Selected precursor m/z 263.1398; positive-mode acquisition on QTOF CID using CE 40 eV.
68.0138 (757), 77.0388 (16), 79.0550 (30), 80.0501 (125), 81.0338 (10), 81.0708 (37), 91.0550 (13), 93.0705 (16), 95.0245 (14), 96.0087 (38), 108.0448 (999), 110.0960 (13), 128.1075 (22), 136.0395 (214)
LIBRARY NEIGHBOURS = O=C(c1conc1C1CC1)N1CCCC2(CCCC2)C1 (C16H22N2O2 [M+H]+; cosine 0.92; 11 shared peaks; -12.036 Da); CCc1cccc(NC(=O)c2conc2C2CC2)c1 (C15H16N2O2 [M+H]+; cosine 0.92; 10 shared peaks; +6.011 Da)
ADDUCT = [M+H]+
FORMULA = C14H18N2O3
SMILES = O=C(c1conc1C1CC1)N1CC(C2CCOC2)C1
